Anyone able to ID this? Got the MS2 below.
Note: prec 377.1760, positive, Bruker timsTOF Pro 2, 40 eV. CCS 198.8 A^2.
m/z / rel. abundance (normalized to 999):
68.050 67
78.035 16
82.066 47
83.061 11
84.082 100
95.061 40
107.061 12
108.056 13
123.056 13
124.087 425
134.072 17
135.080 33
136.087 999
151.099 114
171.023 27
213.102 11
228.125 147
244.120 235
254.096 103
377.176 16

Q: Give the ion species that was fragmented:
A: [M+H]+
Q: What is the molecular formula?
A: C17H24N6O2S
Q: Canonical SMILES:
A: Cn1c(CNc2ccc(S(=O)(=O)N3CCCCC3)cn2)nnc1C1CC1
